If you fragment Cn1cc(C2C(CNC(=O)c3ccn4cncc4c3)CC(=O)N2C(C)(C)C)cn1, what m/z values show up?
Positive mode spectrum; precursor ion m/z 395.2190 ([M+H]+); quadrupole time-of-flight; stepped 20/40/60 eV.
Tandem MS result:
117.045	303	C7H5N2+
145.040	904	C8H5N2O+
161.072	294	C9H9N2O+
166.098	371	C8H12N3O+
174.067	670	C9H8N3O+
178.098	999	C9H12N3O+
234.161	574	C13H20N3O+
395.220	590	C21H27N6O2+
Ion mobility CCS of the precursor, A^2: 202.8
